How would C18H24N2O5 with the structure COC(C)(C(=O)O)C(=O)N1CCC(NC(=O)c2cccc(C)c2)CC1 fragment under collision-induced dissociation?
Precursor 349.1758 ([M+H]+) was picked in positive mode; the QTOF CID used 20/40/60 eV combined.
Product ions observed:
strong (>30%): 119.0499 [C8H7O+] 91.0548 [C7H7+] 287.1755 [C17H23N2O2+]
medium (5-30%): 305.1857 [C17H25N2O3+] 185.1293 [C9H17N2O2+] 303.1705 [C17H23N2O3+] 168.1027 [C9H14NO2+] 152.1083 [C9H14NO+] 84.0809 [C5H10N+] 219.1494 [C13H19N2O+] 188.1066 [C12H14NO+] 100.0762 [C5H10NO+]
weak (<5%): 349.1748 [C18H25N2O5+]
